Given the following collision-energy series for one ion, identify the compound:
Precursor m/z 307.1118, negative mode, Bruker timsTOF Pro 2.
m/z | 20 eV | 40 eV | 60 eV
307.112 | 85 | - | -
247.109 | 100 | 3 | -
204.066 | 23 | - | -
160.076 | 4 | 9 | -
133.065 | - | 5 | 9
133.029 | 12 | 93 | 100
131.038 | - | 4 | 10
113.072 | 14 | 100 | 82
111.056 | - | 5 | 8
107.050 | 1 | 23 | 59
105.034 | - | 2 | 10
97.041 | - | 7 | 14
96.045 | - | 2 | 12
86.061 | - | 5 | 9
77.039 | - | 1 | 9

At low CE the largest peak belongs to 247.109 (C13H15N2O3-); by high CE, 133.029 (C8H5O2-) is largest.
1. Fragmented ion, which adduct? [M-H]-
2. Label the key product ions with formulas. 247.109 C13H15N2O3-, 204.066 C11H10NO3-, 133.029 C8H5O2-, 131.038 C8H5NO-, 113.072 C5H9N2O-, 107.050 C7H7O-, 97.041 C4H5N2O-, 96.045 C5H6NO-
3. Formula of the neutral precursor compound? C15H20N2O3S
4. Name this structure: 2-(2-hydroxyphenyl)-N-[1-oxo-1-(thiomorpholin-4-yl)propan-2-yl]acetamide
5. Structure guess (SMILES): CC(NC(=O)Cc1ccccc1O)C(=O)N1CCSCC1
